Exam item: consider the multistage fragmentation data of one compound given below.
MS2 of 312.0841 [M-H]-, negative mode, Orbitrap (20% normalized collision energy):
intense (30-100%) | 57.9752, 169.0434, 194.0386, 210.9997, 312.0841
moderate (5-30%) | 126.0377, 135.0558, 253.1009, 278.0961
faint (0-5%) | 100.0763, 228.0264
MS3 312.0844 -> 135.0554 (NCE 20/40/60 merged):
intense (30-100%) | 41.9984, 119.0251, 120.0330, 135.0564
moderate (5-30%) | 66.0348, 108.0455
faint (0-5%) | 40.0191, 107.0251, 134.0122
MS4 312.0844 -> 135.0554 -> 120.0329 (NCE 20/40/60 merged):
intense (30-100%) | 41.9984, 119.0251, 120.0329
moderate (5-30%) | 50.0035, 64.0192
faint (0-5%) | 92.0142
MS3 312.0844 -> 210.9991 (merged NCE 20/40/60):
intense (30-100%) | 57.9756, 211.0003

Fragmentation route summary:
C13H18N3O2S2- -(C5H11NO)-> C8H7N2OS2-
Formula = C13H19N3O2S2
Smiles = Cc1sc(NC(=S)NC(=O)CC(C)C)c(C(N)=O)c1C
